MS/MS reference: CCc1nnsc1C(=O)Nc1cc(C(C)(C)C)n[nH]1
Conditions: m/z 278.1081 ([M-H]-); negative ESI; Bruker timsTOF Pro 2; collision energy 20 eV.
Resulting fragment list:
m=85.0117;h=86
m=164.0829;h=1000
m=190.1352;h=94
m=216.1143;h=24
m=250.1021;h=91
m=278.1082;h=218
